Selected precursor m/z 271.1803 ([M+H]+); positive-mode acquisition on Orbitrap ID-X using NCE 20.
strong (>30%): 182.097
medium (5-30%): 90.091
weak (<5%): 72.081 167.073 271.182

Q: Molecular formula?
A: C17H22N2O
Q: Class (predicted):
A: Benzene and substituted derivatives / Benzylethers
Q: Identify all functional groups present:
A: tertiary amine, benzene ring, pyridine
Q: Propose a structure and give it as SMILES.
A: CN(C)CCOC(C)(c1ccccc1)c1ccccn1
Q: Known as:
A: UNII-WC177DTO9Q
